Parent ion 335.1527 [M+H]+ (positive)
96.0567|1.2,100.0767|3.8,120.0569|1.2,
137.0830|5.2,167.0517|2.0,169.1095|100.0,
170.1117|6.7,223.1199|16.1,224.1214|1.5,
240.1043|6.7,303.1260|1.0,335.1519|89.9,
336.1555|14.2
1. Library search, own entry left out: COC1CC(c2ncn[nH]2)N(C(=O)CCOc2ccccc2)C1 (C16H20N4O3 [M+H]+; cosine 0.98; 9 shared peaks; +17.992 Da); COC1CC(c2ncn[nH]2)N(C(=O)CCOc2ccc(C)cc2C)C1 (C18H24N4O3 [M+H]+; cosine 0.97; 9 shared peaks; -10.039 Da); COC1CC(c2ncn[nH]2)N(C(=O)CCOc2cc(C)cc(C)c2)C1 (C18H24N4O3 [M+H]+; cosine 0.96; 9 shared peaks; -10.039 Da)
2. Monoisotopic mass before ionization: 334.1441
3. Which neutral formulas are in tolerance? C11H22F4N4OS (+1.1 ppm), C16H19FN4O3 (+3.9 ppm), C14H21F3N4S (+4.6 ppm); 55 CHNOPSFCl formulas within 10 ppm
4. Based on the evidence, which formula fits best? C16H19FN4O3
5. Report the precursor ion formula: C16H20FN4O3+
6. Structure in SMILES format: [nH]1ncnc1C1CC(OC)CN1C(=O)CCOc1ccc(F)cc1
7. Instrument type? Bruker timsTOF Pro 2
8. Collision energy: 20 eV
